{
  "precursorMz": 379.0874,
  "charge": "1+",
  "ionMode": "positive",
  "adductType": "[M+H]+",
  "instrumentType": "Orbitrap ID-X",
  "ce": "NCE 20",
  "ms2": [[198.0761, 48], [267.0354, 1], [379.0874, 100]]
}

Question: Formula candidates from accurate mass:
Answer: C10H15ClN8O6 (-0.5 ppm), C18H19ClN2O3S (-1.0 ppm), C27H10N2O (+2.1 ppm); 81 CHNOPSFCl formulas within 5 ppm
Question: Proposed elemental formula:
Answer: C18H19ClN2O3S
Question: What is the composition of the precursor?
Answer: C18H20ClN2O3S+
Question: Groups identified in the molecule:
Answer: amide, thioether, benzene ring, aryl chloride
Question: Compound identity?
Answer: 7-chloro-5-[2-(oxan-4-yl)-1,3-oxazole-4-carbonyl]-2,3,4,5-tetrahydro-1,5-benzothiazepine
Question: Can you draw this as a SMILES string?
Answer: O=C(c1coc(C2CCOCC2)n1)N1CCCSc2ccc(Cl)cc21
